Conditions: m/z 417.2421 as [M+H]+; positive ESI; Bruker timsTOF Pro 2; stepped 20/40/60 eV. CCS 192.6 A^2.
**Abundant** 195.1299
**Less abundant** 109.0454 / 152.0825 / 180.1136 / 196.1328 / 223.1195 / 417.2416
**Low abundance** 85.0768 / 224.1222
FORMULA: C21H29FN6O2
SMILES: O=C(NCCCn1nc2n(c1=O)CCCC2)N1CCN(Cc2ccccc2F)CC1
